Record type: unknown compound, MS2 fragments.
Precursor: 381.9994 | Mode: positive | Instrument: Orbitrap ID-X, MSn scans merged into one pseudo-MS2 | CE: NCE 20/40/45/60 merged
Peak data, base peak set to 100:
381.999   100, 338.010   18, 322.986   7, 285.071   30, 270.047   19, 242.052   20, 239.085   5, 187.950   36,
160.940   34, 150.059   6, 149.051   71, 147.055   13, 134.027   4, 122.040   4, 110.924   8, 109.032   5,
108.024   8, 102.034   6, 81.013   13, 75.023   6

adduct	[M+H]+
neutral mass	380.9924
precursor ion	C15H11BrF2N3O2+
fragments	338.010 C14H11BrF2N3+, 285.071 C15H9F2N3O+, 270.047 C14H6F2N3O+, 242.052 C13H6F2N3+, 187.950 C6H4BrFN+, 149.051 C8H6FN2+, 147.055 C8H7N2O+, 108.024 C6H3FN+
neutral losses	CO2 (carbon dioxide) to 338.010
formula	C15H10BrF2N3O2
rdbe	11
smiles	Cn1cnc2c(F)c(Nc3ccc(Br)cc3F)c(C(=O)O)cc21
